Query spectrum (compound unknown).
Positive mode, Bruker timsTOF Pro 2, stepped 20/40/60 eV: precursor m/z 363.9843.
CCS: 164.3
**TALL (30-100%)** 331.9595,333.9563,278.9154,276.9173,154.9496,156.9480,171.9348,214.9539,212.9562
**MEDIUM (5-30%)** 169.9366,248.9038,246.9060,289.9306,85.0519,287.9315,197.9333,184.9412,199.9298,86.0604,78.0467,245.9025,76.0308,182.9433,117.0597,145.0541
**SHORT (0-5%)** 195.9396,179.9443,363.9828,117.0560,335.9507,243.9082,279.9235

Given [M+H]+, one obtains M = 363.9843 - 1.0073 = 362.9770 Da.
Elemental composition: C12H14BrNO5S, -1.6 ppm, RDBE 6.
Peak-by-peak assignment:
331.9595 C11H11BrNO4S+, loss of methanol (CH4O)
287.9315 C9H7BrNO3S+, loss of C3H8O2
276.9173 C8H6BrO4S+, loss of morpholine (C4H9NO)
246.9060 C7H4BrO3S+, loss of C5H11NO2
182.9433 C7H4BrO+, loss of C5H11NO4S
169.9366 C6H3BrO+, loss of C6H12NO4S
154.9496 C6H4Br+, loss of C6H11NO5S
86.0604 C4H8NO+, loss of C8H7BrO4S
85.0519 C4H7NO+, loss of C8H8BrO4S
Product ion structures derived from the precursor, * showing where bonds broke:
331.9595 *C(=O)c1cc(Br)ccc1S(=O)(=O)N1CCOCC1
276.9173 *S(=O)(=O)c1ccc(Br)cc1C(=O)OC
246.9060 *C(=O)c1cc(Br)ccc1S(*)(=O)=O
182.9433 *C(=O)c1cc(Br)ccc1*
Compound: methyl 5-bromo-2-(morpholine-4-sulfonyl)benzoate. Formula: C12H14BrNO5S. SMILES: COC(=O)c1cc(Br)ccc1S(=O)(=O)N1CCOCC1.
